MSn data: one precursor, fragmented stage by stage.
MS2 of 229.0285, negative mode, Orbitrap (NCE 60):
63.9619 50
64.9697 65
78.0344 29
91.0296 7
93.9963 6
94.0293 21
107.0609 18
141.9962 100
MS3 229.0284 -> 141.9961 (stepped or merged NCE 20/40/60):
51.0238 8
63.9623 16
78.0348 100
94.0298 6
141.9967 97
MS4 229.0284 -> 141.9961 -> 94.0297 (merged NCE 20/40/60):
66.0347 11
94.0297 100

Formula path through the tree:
C8H9N2O4S- -(C3H5NO2)-> C5H4NO2S- -(OS)-> C5H4NO-
{"adduct": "[M-H]-", "formula": "C8H10N2O4S", "smiles": "CN(CC(=O)O)S(=O)(=O)c1cccnc1"}
